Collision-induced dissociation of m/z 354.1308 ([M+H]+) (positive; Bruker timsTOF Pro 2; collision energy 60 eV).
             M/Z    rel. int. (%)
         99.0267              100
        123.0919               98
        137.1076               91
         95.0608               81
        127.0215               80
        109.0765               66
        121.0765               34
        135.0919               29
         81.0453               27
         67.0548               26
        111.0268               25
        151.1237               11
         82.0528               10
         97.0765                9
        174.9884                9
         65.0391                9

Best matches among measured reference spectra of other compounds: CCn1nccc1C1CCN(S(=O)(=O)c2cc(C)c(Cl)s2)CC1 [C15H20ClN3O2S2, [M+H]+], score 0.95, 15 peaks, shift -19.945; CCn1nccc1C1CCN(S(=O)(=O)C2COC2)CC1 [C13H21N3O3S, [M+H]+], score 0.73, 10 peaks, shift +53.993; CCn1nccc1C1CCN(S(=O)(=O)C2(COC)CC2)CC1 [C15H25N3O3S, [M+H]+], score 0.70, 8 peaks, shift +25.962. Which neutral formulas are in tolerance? C16H23N3O2S2 (+1.0 ppm), C21H17F2NO2 (+2.2 ppm), C14H28NO3PS2 (-3.7 ppm); 78 CHNOPSFCl formulas within 10 ppm. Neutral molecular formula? C16H23N3O2S2. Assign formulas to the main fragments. 137.1076 C8H13N2+, 123.0919 C7H11N2+, 99.0267 C5H7S+. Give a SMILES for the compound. CCn1nccc1C1CCN(S(=O)(=O)c2cc(C)c(C)s2)CC1. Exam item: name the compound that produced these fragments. 1-[(4,5-dimethylthiophen-2-yl)sulfonyl]-4-(1-ethyl-1H-pyrazol-5-yl)piperidine.
